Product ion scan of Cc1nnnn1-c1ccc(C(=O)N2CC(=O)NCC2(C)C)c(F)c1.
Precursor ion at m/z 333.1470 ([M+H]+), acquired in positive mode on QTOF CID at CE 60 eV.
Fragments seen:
strong (>30%): 108.025 122.040 149.052 177.047
medium (5-30%): 122.017 135.050 162.035 191.061
CCS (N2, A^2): 207.0
